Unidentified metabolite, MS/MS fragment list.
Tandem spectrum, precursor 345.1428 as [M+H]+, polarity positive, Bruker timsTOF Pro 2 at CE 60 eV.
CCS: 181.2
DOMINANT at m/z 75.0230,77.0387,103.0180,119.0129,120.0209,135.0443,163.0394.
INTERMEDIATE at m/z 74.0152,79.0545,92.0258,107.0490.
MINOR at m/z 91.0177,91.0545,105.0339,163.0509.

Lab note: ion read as [M+H]+, so M = 345.1428 - 1.0073 = 344.1355 Da.
Even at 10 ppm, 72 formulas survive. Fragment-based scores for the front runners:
C11H17FN8O4 -0.5 ppm, 100%
C17H23F2O3P +0.7 ppm, 100%
C16H19F3N2O3 +2.2 ppm, 100%
C14H16N8O3 +2.9 ppm, 100%
C18H20N2O5 -4.9 ppm, 100%
The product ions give C16H19F3N2O3 and C14H16N8O3 the same support; formula: C16H19F3N2O3 (+2.2 ppm, RDBE 7).
With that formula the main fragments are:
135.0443 C8H7O2+, loss of C8H13F3N2O
120.0209 C7H4O2+, loss of C9H16F3N2O
119.0129 C7H3O2+, loss of C9H17F3N2O
103.0180 C7H3O+, loss of C9H17F3N2O2
75.0230 C6H3+, loss of C10H17F3N2O3
These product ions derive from COC(=O)c1ccc(C(=O)N2CCN(C(C)C(F)(F)F)CC2)cc1, molecular formula C16H19F3N2O3.
